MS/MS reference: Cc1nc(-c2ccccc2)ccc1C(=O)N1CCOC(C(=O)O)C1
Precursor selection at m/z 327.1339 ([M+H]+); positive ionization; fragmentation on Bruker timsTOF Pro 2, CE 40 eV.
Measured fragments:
**major, over 30%** 196.076 [C13H10NO+],168.081 [C12H10N+]
**moderate, 5 to 30%** 299.139 [C17H19N2O3+],327.135 [C18H19N2O4+],198.091 [C13H12NO+],141.070
**minor, up to 5%** 167.073 [C12H9N+],195.092 [C13H11N2+]
